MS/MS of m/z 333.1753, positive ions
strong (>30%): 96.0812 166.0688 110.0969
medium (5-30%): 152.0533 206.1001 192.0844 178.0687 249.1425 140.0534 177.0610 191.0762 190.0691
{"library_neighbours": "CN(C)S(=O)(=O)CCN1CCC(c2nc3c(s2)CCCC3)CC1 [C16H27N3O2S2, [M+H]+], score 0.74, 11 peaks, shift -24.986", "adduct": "[M+H]+", "neutral_mass": "332.1671", "candidate_formulas": "C18H30Cl2O (+2.0 ppm), C15H29N2O2PS (-2.1 ppm), C17H24N4OS (+2.8 ppm); 35 CHNOPSFCl formulas within 10 ppm", "formula": "C17H24N4OS", "precursor_ion": "C17H25N4OS+", "fragments": "249.1425 C14H21N2S+; 206.1001 C12H16NS+; 192.0844 C11H14NS+; 178.0687 C10H12NS+; 166.0688 C9H12NS+; 152.0533 C8H10NS+; 110.0969 C7H12N+; 96.0812 C6H10N+", "smiles": "Cc1nnc(C(C)N2CCCC(c3nc4c(s3)CCCC4)C2)o1", "instrument": "Bruker timsTOF Pro 2", "collision_energy": "60 eV", "ccs": "176.7"}
